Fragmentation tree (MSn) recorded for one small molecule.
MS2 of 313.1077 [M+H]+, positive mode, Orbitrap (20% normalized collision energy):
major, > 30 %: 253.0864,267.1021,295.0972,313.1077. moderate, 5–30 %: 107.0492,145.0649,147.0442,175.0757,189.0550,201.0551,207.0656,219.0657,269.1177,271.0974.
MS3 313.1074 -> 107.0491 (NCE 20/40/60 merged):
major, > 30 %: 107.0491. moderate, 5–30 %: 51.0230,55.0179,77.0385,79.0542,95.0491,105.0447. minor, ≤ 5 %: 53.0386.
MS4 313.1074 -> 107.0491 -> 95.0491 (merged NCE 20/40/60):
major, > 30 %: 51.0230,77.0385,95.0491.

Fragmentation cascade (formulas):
C18H17O5+ -(C11H10O4)-> C7H7O+ -(C)-> C6H7O+
FORMULA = C18H16O5
NAME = Puerol B
SMILES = COc1ccc(C2=CC(=O)OC2Cc2ccc(O)cc2)c(O)c1
